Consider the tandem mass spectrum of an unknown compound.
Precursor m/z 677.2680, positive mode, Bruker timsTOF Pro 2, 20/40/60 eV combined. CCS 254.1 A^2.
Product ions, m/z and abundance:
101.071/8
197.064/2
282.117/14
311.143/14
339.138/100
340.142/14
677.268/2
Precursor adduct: [2M+H]+
Which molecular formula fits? C16H22N2O4S
Identify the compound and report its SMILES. C(C(=O)N1CCNC(=O)C1)S(=O)(=O)c1ccc(C(C)(C)C)cc1
